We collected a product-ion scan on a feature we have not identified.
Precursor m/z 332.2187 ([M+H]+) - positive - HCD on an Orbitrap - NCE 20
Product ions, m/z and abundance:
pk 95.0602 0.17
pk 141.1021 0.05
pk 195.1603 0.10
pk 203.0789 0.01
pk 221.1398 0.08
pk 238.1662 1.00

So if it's [M+H]+, the molecule itself is 332.2187 - 1.0073 = 331.2114 Da.
5 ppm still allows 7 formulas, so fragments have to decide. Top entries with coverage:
C16H33N3S2 -0.5 ppm, 89%
C16H25N7O -1.9 ppm, 99%
C11H25F4N7 +2.0 ppm, 71%
The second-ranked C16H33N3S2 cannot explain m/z 195.1603, whereas C16H25N7O assigns it as C10H19N4+.
Fragments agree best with C16H25N7O, which has 8 rings plus double bonds and a -1.9 ppm error.
My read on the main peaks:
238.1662 C11H20N5O+, loss of C5H6N2
221.1398 C11H17N4O+, loss of C5H9N3
195.1603 C10H19N4+, loss of C6H7N3O
141.1021 C7H13N2O+, loss of C9H13N5
95.0602 C5H7N2+, loss of C11H19N5O
Substructure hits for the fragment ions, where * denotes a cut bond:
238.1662 *NC(=O)N1CCCC(Cn2nc(C)nc2C)C1
195.1603 *N1CCCC(Cn2nc(C)nc2C)C1
141.1021 *CC1CCCN(C(=O)N*)C1
95.0602 *C(C)c1cn[nH]c1
Assigned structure Cc1nc(C)n(CC2CCCN(C(=O)NC(C)c3cn[nH]c3)C2)n1; molecular formula C16H25N7O.
